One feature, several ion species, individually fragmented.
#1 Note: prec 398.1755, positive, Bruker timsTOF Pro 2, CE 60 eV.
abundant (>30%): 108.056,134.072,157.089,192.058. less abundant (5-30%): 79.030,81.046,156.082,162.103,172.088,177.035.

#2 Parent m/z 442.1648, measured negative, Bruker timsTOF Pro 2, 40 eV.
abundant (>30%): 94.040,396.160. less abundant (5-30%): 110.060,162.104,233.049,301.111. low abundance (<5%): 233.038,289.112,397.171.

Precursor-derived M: 397.1682 from 398.1755 as [M+H]+; 397.1666 from 442.1648 as [M+HCOO]-.
Q: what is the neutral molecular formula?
C21H24ClN5O
Top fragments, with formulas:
from the [M+H]+ precursor, 192.058 C11H11ClN+; 162.103 C9H12N3+; 157.089 C11H11N+; 134.072 C7H8N3+; 108.056 C5H6N3+
Best-matching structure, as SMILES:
Cn1cc(CCNC(=O)C2CCN(c3cnccn3)CC2)c2ccc(Cl)cc21
